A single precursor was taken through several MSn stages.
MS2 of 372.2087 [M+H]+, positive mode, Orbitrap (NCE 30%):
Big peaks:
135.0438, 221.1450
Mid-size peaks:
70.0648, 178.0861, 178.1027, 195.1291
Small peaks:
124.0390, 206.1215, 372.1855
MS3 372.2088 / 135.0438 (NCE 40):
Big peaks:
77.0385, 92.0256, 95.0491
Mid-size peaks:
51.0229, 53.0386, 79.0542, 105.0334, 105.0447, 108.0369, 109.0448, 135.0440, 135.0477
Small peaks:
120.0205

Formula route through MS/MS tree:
C21H27FN3O2+, minus C13H20FN3 gives C8H7O2+
1. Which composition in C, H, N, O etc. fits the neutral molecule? C21H26FN3O2
2. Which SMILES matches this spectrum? c1cccc(OC)c1C(=O)NC(C)c1cc(F)ccc1N1CCN(C)CC1
